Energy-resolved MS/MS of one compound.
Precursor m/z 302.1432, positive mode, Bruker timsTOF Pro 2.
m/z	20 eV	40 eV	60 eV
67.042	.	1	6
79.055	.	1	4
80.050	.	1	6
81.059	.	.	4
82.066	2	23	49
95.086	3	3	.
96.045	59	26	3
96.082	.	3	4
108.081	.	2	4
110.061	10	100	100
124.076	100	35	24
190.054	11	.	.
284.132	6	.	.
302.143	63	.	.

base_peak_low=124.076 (C7H10NO+); base_peak_high=110.061 (C6H8NO+)
1. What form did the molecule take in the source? [M+H]+
2. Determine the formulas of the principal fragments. 190.054 C7H12NO3S+, 124.076 C7H10NO+, 110.061 C6H8NO+, 96.045 C5H6NO+, 82.066 C5H8N+
3. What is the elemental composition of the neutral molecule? C14H23NO4S
4. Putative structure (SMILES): CCc1noc(C)c1CS(=O)(=O)CC1(O)CCCCC1
